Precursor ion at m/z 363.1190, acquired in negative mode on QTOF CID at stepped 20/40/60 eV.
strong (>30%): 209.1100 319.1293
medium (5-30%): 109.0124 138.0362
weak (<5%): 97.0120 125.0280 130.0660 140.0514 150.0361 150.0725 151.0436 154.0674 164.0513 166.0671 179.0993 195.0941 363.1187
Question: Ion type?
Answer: [M-H]-
Question: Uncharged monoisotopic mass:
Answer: 364.1257
Question: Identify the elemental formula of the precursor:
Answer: C18H20FN2O3S-
Question: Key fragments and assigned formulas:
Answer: 319.1293 C17H20FN2OS-; 209.1100 C11H14FN2O-; 138.0362 C7H5FNO-
Question: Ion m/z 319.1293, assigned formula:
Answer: C17H20FN2OS-
Question: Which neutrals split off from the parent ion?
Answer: CO2 (carbon dioxide) to 319.1293
Question: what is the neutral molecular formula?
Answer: C18H21FN2O3S
Question: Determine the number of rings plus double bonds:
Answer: 9
Question: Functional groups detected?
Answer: carboxylic acid, methoxy, tertiary amine, aniline nitrogen, benzene ring, piperazine, thiophene
Question: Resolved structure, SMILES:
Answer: COc1cc(N2CCN(Cc3cc(C(=O)O)sc3C)CC2)ccc1F
